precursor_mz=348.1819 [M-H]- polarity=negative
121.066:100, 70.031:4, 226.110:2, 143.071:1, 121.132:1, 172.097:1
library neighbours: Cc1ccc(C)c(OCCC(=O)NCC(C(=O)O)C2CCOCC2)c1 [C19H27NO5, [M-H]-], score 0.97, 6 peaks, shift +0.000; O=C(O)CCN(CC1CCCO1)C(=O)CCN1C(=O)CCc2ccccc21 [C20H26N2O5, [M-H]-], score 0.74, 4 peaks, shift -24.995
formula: C19H27NO5
precursor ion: C19H26NO5-
fragments: 121.066 C8H9O-; 70.031 C3H4NO-
smiles: Cc1cccc(OCCC(=O)NCC(C(=O)O)C2CCOCC2)c1C
instrument: Bruker timsTOF Pro 2
collision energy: 40 eV
ccs: 192.6
